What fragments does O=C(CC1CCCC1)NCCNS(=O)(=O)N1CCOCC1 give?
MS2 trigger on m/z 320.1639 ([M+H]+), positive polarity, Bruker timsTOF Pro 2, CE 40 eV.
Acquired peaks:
88.076  100 <C4H10NO+>
153.139  76 <C9H17N2+>
83.086  70 <C6H11+>
154.123  21 <C9H16NO+>
123.023  14 <C2H7N2O2S+>
111.080  5 <C7H11O+>
70.065  4 <C4H8N+>
